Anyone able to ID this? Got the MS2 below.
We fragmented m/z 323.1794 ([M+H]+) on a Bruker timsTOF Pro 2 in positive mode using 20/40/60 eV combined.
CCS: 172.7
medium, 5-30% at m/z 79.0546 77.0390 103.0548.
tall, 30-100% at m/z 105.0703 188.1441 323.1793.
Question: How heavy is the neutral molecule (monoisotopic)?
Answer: 322.1715
Question: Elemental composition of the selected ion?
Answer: C17H27N2O2S+
Question: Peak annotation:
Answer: 188.1441 C13H18N+; 105.0703 C8H9+; 103.0548 C8H7+; 79.0546 C6H7+; 77.0390 C6H5+
Question: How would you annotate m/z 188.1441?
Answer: C13H18N+
Question: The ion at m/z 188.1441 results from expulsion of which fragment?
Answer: C4H9NO2S
Question: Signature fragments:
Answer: 77.0390 = phenyl
Question: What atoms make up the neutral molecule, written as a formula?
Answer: C17H26N2O2S
Question: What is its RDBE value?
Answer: 6
Question: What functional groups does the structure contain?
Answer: tertiary amine, benzene ring, piperidine
Question: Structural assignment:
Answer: C(c1cccc(C)c1)N1CCC(N2CCS(=O)(=O)CC2)CC1
